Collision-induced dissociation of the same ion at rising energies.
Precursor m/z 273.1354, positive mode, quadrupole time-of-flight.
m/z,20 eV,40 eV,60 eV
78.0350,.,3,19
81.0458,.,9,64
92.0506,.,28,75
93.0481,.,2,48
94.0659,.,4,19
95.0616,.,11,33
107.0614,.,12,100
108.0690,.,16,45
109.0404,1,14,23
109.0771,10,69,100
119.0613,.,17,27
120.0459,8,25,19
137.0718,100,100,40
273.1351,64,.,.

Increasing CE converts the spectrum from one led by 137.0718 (C7H9N2O+) to one led by 107.0614 (C6H7N2+).
Adduct: [M+H]+
Fragments: 137.0718 C7H9N2O+, 120.0459 C7H6NO+, 119.0613 C7H7N2+, 109.0771 C6H9N2+, 109.0404 C5H5N2O+, 108.0690 C6H8N2+, 107.0614 C6H7N2+, 95.0616 C5H7N2+
Formula: C14H16N4O2
Name: N-[3-(1H-imidazol-2-yl)oxolan-3-yl]-3-methylpyridine-4-carboxamide
Smiles: Cc1cnccc1C(=O)NC1(c2ncc[nH]2)CCOC1
